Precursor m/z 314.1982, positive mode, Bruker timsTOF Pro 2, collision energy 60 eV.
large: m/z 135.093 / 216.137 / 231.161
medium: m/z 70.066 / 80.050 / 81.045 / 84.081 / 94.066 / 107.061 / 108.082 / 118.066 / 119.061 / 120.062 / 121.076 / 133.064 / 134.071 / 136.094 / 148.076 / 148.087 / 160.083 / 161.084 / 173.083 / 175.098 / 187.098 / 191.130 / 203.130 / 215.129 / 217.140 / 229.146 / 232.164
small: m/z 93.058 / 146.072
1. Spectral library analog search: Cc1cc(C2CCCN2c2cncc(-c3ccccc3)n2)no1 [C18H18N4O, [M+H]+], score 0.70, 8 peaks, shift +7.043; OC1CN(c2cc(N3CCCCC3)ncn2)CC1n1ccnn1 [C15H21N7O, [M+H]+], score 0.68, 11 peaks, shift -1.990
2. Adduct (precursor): [M+H]+
3. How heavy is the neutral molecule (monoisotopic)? 313.1903
4. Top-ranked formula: C17H23N5O
5. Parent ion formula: C17H24N5O+
6. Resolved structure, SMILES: Cc1cc(C2CCCN2c2cc(N3CCCCC3)ncn2)no1
